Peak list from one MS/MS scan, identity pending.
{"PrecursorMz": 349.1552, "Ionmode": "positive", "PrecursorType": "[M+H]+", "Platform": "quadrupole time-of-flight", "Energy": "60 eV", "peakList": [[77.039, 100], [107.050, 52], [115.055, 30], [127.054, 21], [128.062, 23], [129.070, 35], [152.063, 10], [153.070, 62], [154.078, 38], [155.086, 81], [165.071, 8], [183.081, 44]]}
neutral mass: 348.1474
precursor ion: C21H21N2O3+
fragments: 183.081 C13H11O+, 165.071 C13H9+, 155.086 C12H11+, 154.078 C12H10+, 153.070 C12H9+, 152.063 C12H8+, 107.050 C7H7O+, 77.039 C6H5+
diagnostic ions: 107.050 = hydroxybenzyl, 77.039 = phenyl
formula: C21H20N2O3
rdbe: 13
groups: amide; benzene ring; pyridine
smiles: c1c(C)n(C)cc(C(=O)NCc2ccc(Oc3ccccc3)cc2)c1=O
